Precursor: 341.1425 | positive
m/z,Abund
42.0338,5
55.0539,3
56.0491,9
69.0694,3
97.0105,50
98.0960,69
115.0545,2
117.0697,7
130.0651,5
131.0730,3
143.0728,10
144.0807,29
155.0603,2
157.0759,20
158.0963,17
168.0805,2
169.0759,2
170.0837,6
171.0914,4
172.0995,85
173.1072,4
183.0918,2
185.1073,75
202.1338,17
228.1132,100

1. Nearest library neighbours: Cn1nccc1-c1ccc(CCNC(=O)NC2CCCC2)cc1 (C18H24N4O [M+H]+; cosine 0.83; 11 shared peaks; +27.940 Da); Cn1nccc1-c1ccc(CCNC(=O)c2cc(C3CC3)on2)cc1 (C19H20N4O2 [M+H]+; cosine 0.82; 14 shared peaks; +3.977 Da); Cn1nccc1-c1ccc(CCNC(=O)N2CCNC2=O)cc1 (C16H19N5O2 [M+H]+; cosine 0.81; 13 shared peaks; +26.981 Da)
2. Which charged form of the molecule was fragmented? [M+H]+
3. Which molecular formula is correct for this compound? C18H20N4OS
4. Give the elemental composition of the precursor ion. C18H21N4OS+
5. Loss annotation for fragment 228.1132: C5H7NS
6. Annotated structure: Cn1nccc1-c1ccc(CCNC(=O)NCc2cccs2)cc1
7. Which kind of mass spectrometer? Orbitrap ID-X
8. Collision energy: NCE 60
